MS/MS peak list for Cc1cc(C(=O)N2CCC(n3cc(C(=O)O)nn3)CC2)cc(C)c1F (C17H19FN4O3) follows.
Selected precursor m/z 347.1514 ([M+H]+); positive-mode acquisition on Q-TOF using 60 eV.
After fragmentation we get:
{"MZ": [77.0388,97.0451,101.0389,102.0469,103.0546,121.0445,123.0610,151.0562,192.0751],
 "RelativeIntensity": [30.2,8.7,2.6,2.8,43.6,2.6,100.0,40.1,10.3],
 "label": ["C6H5+","","C8H5+","","C8H7+","C8H6F+","C8H8F+","C9H8FO+","C9H10N3O2+"]}
